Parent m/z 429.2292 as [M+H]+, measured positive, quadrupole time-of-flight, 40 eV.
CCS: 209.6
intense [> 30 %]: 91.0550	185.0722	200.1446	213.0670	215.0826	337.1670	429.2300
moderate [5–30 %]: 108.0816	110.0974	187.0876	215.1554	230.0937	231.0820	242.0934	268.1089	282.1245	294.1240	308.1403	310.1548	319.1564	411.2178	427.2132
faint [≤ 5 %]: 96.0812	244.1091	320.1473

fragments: 337.1670 C19H21N4O2+; 213.0670 C12H9N2O2+; 91.0550 C7H7+
diagnostic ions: 91.0550 = benzyl/tropylium
formula: C26H28N4O2
smiles: Cc1cc(=O)c(C(=O)N2CCC3(CCN(Cc4ccccc4)C3)C2)nn1-c1ccccc1
name: 3-{7-benzyl-2,7-diazaspiro[4.4]nonane-2-carbonyl}-6-methyl-1-phenyl-1,4-dihydropyridazin-4-one
